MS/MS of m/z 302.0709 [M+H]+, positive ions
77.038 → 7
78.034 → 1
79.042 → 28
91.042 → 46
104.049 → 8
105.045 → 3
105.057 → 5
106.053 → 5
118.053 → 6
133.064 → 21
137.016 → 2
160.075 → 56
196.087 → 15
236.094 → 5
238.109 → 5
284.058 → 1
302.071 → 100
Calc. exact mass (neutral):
301.0633
Empirical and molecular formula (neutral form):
C13H11N5O2S
Write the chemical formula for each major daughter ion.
79.042 C5H5N+, 77.038 C6H5+
Compute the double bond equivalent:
11
What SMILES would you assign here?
O=S(=O)(Nc1ncn(-c2ccccc2)n1)c1cccnc1
Which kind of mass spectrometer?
Bruker timsTOF Pro 2
CE:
stepped 20/40/60 eV
Collision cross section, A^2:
173.0
